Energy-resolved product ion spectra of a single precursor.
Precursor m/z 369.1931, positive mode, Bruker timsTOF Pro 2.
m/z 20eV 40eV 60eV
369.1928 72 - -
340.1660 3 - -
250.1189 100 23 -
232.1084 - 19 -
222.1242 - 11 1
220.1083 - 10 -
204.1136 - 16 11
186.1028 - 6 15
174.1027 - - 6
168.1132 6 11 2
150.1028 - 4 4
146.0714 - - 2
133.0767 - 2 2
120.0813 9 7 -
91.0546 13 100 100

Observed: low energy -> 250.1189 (C12H16N3O3+) base peak; high energy -> 91.0546 (C7H7+) base peak.
{"adduct": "[M+H]+", "fragments": "250.1189 C12H16N3O3+, 232.1084 C12H14N3O2+, 222.1242 C11H16N3O2+, 220.1083 C11H14N3O2+, 204.1136 C11H14N3O+, 186.1028 C11H12N3+, 168.1132 C8H14N3O+, 91.0546 C7H7+", "formula": "C20H24N4O3", "smiles": "O=C(Nc1cc(C2CCOCC2)[nH]n1)C1CC(=O)N(Cc2ccccc2)C1", "name": "1-benzyl-N-[5-(oxan-4-yl)-1H-pyrazol-3-yl]-5-oxopyrrolidine-3-carboxamide"}
